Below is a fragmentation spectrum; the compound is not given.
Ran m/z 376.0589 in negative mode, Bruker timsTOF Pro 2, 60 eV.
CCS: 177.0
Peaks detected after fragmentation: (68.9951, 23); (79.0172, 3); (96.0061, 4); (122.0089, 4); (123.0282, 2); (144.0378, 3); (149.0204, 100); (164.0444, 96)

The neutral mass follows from [M-H]- as 376.0589 + 1.0073 = 377.0662 Da.
Formula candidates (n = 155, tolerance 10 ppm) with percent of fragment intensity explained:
C12H8F5N7O2 +0.6 ppm, 100%
C14H14F3N3O4S +1.2 ppm, 100%
C17H11ClF3N5 +1.8 ppm, 100%
C15H10F3N7S -2.3 ppm, 100%
Candidates C14H14F3N3O4S and C12H8F5N7O2 explain the spectrum equally; C14H14F3N3O4S is correct (+1.2 ppm, RDBE 8).
MS2 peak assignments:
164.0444 C5H5F3N3-, loss of C9H8O4S
144.0378 C5H4F2N3-, loss of C9H9FO4S
68.9951 CF3-, loss of C13H13N3O4S
Rough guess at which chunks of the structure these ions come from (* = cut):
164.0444 *Nc1cn(C)nc1C(F)(F)F
68.9951 *C(F)(F)F
Correct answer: O=S(=O)(Nc1cn(C)nc1C(F)(F)F)c1cc(C(=O)O)cc(C)c1C with formula C14H14F3N3O4S
